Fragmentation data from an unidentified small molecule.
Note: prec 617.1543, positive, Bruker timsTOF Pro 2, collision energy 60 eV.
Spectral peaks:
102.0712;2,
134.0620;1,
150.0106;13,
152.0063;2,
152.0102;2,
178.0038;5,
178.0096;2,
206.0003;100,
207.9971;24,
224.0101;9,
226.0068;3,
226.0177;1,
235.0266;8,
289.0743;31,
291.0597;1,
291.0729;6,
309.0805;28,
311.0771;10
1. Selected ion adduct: [2M+H]+
2. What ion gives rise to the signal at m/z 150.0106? C8H5ClN+
3. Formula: C15H14ClFN2O2
4. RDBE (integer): 9
5. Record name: 1-[2-(2-chlorophenyl)-1,3-oxazole-4-carbonyl]-3-fluoropiperidine
6. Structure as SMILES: O=C(c1coc(-c2ccccc2Cl)n1)N1CCCC(F)C1
